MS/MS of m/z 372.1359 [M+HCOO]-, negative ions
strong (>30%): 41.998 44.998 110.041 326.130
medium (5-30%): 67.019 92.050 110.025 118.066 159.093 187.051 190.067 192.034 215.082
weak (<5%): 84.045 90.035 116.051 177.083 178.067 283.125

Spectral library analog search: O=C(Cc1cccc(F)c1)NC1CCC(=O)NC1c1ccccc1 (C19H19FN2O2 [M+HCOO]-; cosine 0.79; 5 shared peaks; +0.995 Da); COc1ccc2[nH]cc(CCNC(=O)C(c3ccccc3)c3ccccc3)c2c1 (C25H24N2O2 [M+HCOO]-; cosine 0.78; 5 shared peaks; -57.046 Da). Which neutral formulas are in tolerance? C8H16F3N9O2 (-0.6 ppm), C10H19F6N3O2 (-1.4 ppm), C18H18FN3O2 (-1.9 ppm), C10H20ClF2N7O (-2.7 ppm), C11H18FN9S (-4.0 ppm); 23 CHNOPSFCl formulas within 5 ppm. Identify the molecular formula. C18H18FN3O2. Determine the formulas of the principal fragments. 326.130 C18H17FN3O2-; 215.082 C12H11N2O2-; 187.051 C10H7N2O2-; 159.093 C10H11N2-; 118.066 C8H8N-; 110.041 C6H5FN-; 92.050 C6H6N-; 41.998 CNO-. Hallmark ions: 41.998 = cyanate. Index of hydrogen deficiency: 11. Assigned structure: O=C(Nc1cccc(F)c1)NC1CCCN(c2ccccc2)C1=O. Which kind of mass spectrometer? Orbitrap ID-X, MSn scans merged into one pseudo-MS2. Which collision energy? NCE 15/20/40/60 merged.
